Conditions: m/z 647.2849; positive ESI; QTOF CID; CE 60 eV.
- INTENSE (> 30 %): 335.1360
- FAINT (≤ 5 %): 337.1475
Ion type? [2M+Na]+
Formula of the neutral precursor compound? C18H20N2O3
